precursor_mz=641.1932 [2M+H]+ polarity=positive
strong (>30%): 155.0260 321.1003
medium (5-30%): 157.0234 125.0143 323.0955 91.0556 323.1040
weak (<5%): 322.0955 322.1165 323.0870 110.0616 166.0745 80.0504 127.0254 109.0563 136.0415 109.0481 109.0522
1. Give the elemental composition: C16H17ClN2O3
2. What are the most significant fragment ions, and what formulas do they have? 321.1003 C16H18ClN2O3+, 155.0260 C8H8ClO+, 91.0556 C7H7+
3. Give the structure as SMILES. c1(CN(C)C(=O)c2ccn(C)c(=O)c2)cc(Cl)ccc1OC
4. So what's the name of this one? N-[(5-chloro-2-methoxyphenyl)methyl]-N,1-dimethyl-2-oxo-1,2-dihydropyridine-4-carboxamide
5. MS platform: Bruker timsTOF Pro 2
6. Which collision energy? 60 eV
7. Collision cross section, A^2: 236.3
